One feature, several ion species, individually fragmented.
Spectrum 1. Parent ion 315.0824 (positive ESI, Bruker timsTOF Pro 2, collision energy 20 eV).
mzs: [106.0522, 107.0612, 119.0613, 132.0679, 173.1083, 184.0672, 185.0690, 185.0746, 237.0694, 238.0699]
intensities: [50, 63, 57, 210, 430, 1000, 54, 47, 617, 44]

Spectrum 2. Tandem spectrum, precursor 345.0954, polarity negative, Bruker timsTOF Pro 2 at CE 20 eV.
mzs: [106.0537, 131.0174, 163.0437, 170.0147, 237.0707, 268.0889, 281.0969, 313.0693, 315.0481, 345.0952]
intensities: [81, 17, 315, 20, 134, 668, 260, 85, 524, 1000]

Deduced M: 346.1013 from 315.0824 as [M+H-CH3OH]+; 346.1027 from 345.0954 as [M-H]-.
Predicted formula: C14H22N2O4S2. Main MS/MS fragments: from the [M-H]- precursor, 315.0481 C12H15N2O4S2-; 313.0693 C13H17N2O3S2-; 163.0437 C6H11O3S-. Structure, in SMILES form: N(c1ccccc1N=S(C)(C)=O)S(=O)(=O)CC(OC)C1CC1.
